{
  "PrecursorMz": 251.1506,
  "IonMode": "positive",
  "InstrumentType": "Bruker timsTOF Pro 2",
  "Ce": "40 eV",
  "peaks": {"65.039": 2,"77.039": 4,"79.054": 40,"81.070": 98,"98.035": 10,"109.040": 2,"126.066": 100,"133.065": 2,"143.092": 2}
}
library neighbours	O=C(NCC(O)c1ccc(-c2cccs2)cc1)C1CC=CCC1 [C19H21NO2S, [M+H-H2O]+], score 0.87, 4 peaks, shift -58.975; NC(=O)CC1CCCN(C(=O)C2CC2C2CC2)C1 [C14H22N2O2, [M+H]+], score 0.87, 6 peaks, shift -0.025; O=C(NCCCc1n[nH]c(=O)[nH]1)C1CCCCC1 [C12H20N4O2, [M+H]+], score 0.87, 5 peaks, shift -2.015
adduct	[M+H]+
neutral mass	250.1430
formula	C12H18N4O2
fragments	126.066 C5H8N3O+; 81.070 C6H9+; 79.054 C6H7+
rdbe	6
smiles	O=C(NCCCc1nc(=O)[nH][nH]1)C1CC2CC2C1
